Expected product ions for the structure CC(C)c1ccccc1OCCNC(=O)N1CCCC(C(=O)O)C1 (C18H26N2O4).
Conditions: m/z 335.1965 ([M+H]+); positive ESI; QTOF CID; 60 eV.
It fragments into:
<pre>
peak(82.066, 6)
peak(84.081, 100)
peak(88.040, 12)
peak(94.066, 7)
peak(109.077, 5)
peak(112.076, 9)
peak(125.071, 4)
peak(128.071, 12)
peak(153.104, 4)
peak(181.098, 7)
peak(199.108, 9)
</pre>
CCS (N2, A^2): 178.9
